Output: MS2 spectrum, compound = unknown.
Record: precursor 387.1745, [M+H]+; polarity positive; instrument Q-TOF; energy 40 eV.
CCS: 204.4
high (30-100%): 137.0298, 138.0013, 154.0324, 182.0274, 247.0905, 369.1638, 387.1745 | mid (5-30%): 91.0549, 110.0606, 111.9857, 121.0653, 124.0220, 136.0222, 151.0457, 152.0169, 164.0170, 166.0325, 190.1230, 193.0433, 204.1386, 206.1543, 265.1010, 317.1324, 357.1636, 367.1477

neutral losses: H2O (water) to 369.1638
formula: C21H26N2O3S
smiles: COc1ccccc1CC1CCN(C(=O)c2cnc(C3CCCO3)s2)CC1
